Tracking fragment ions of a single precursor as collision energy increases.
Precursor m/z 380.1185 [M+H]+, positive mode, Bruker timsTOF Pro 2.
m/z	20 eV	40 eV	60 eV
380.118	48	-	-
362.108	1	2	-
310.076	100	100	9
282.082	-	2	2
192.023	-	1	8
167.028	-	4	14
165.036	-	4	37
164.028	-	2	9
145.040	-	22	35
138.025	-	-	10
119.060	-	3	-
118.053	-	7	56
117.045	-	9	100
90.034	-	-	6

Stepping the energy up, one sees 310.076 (C15H12N5OS+) lose its lead to 117.045 (C7H5N2+).
Question: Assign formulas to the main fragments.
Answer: 310.076 C15H12N5OS+, 145.040 C8H5N2O+, 118.053 C7H6N2+, 117.045 C7H5N2+
Question: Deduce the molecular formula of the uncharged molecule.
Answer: C19H17N5O2S
Question: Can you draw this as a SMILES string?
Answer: CCCC(=O)Nc1nc2ccc(NC(=O)c3ccnc4[nH]ccc34)cc2s1
